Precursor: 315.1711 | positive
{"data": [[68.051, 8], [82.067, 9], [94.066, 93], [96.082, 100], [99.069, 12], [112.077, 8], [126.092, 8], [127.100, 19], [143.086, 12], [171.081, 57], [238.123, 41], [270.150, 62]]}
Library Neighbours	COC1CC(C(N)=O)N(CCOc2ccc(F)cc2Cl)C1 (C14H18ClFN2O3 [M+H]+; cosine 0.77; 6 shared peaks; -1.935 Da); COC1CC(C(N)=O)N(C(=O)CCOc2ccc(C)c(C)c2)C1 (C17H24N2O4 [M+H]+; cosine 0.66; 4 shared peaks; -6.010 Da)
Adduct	[M+H]+
Neutral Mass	314.1630
Candidate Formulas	C18H22N2O3 (+2.5 ppm), C13H23ClN6O (+5.2 ppm), C18H22F4 (-6.2 ppm); 35 CHNOPSFCl formulas within 10 ppm
Formula	C18H22N2O3
Groups	amide; methoxy; tertiary amine; benzene ring; pyrrolidine
Smiles	COC1CC(C(N)=O)N(CCOc2cccc3ccccc23)C1
Instrument	Bruker timsTOF Pro 2
Collision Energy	40 eV
Ccs	173.1
